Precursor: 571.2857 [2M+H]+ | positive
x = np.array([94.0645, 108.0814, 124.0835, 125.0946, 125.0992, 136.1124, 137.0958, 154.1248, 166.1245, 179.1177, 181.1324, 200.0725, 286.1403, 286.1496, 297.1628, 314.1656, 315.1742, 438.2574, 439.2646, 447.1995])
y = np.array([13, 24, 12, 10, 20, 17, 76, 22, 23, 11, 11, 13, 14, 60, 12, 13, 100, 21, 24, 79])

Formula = C14H23NO3S
Smiles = O=S(=O)(CC1CCC1)N1CC2(CCCO2)C1C1CC1
Instrument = Bruker timsTOF Pro 2
Collision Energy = 20/40/60 eV combined
Ccs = 227.9
